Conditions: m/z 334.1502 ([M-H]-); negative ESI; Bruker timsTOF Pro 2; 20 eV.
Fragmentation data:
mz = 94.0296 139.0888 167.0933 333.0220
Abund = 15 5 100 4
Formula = C13H20F3N5O2
Precursor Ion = C13H19F3N5O2-
Rdbe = 5
Groups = amide, urea, pyrazole, trifluoromethyl
Smiles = CCC(C)(NC(=O)Nc1ccn(CC(=O)N(C)C)n1)C(F)(F)F
